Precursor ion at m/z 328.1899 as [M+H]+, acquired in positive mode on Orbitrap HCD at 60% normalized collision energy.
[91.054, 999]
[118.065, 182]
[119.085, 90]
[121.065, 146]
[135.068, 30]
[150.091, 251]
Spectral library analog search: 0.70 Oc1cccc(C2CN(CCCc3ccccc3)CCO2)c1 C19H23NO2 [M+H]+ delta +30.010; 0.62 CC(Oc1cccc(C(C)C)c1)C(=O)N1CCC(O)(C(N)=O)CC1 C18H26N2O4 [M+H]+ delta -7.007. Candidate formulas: C15H26ClN5O (+0.1 ppm), C14H26N5O2P (+0.6 ppm), C13H22FN7O2 (+2.2 ppm), C20H25NO3 (-2.5 ppm), C14H30ClNO5 (+4.2 ppm); 16 CHNOPSFCl formulas within 5 ppm. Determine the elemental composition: C20H25NO3. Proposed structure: COc1ccccc1C(CNC(=O)C(CC)c1ccccc1)OC.
